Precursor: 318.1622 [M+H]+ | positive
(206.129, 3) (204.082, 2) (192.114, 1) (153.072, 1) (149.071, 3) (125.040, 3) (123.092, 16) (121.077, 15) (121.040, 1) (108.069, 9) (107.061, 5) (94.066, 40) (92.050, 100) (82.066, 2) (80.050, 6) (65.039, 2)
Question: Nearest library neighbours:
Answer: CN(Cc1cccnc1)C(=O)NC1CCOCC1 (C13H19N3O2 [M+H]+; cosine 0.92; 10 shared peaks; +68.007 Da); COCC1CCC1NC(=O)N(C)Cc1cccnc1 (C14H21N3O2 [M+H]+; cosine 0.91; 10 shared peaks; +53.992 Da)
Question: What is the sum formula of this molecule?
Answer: C17H20FN3O2
Question: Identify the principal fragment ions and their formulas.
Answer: 206.129 C11H16N3O+; 123.092 C7H11N2+; 121.077 C7H9N2+; 108.069 C6H8N2+; 107.061 C6H7N2+
Question: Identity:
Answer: 3-[1-(4-fluorophenoxy)propan-2-yl]-1-methyl-1-[(pyridin-3-yl)methyl]urea
Question: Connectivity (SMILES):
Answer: CC(COc1ccc(F)cc1)NC(=O)N(C)Cc1cccnc1
Question: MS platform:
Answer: Bruker timsTOF Pro 2
Question: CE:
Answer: 40 eV
Question: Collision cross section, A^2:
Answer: 167.8
